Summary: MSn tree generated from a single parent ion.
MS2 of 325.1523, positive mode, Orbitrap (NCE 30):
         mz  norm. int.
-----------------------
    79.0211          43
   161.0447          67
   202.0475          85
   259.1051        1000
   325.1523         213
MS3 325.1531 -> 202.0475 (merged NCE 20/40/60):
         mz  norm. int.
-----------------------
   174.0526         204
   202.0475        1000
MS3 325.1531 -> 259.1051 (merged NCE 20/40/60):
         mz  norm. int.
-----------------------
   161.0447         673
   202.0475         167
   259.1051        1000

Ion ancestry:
C17H22N2NaO3+ -(C8H13N)-> C9H9NNaO3+
C17H22N2NaO3+ -(C5H6)-> C12H16N2NaO3+
In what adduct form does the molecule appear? [M+Na]+
Best-fit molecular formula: C17H22N2O3
Assigned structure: O(C)c1cn(CC(=O)NCC2CC3C=CC2C3)c(C)cc1=O
